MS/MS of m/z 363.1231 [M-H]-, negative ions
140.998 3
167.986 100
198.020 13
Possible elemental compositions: C17H21ClN4O3 (+0.4 ppm), C16H29O3PS2 (+2.2 ppm), C12H22Cl2N8O (+2.8 ppm), C11H22F2N2O9 (+2.9 ppm); 106 CHNOPSFCl formulas within 10 ppm. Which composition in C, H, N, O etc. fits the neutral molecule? C17H21ClN4O3. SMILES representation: COc1ccc(NC(=O)CN2CCCC(c3nc(C)no3)C2)cc1Cl. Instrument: Bruker timsTOF Pro 2. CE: 40 eV. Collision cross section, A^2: 195.5.
